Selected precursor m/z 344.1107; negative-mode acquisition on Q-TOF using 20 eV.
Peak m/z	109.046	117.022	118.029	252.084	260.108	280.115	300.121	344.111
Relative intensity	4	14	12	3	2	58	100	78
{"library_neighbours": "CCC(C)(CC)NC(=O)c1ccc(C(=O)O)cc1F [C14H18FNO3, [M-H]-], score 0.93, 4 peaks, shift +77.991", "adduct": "[M-H]-", "neutral_mass": "345.1176", "formula": "C19H17F2NO3", "fragments": "300.121 C18H16F2NO-; 118.029 C7H4NO-; 117.022 C7H3NO-", "smiles": "O=C(O)c1ccc(C(=O)NC2(Cc3cccc(F)c3)CCC2)c(F)c1"}
